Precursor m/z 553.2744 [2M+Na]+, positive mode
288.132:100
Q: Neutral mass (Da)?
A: 265.1426
Q: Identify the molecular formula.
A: C13H19N3O3
Q: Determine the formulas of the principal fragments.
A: 288.132 C13H19N3NaO3+
Q: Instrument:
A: Bruker timsTOF Pro 2
Q: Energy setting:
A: 40 eV
Q: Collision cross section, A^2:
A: 231.6
